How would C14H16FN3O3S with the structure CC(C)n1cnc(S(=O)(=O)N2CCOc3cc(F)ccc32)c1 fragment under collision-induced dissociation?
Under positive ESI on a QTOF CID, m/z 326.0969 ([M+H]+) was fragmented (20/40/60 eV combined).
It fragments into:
83.030:2[C5H4F+] 111.025:3[C6H4FO+] 124.057:4[C7H7FN+] 138.036:34[C7H5FNO+] 152.051:11[C8H7FNO+] 153.060:100 157.044:4 326.098:11[C14H17FN3O3S+]
Collision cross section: 168.8
